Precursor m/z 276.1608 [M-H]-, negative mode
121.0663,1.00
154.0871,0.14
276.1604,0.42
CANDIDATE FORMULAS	C16H23NO3 (+1.0 ppm), C9H23N7OS (-1.5 ppm), C10H24N5O2P (+4.7 ppm), C9H20FN7O2 (+6.6 ppm), C14H22F3NO (+9.8 ppm); 9 CHNOPSFCl formulas within 10 ppm
FORMULA	C16H23NO3
PRECURSOR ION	C16H22NO3-
SMILES	Cc1ccc(C)c(OCCCN2CCC(C(=O)O)C2)c1
INSTRUMENT	Bruker timsTOF Pro 2
COLLISION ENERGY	stepped 20/40/60 eV
CCS	171.0
